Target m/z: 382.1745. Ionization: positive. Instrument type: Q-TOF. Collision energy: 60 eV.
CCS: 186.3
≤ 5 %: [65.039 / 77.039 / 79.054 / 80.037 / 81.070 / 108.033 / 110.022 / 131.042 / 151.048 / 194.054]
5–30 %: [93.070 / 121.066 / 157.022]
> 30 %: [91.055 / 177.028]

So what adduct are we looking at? [M+H]+
Top-ranked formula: C19H22F3N3O2
Structure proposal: COc1ccccc1C1(CNC(=O)c2cnn(CC(F)(F)F)c2)CCCC1
